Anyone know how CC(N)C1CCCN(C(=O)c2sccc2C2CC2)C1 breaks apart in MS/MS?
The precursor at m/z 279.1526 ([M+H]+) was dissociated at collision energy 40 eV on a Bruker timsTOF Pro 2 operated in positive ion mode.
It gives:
{"m_z": [77.0393,79.0547,123.0269,151.0217], "y": [3,7,100,24], "ion": ["","C6H7+","C7H7S+","C8H7OS+"]}
CCS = 164.9
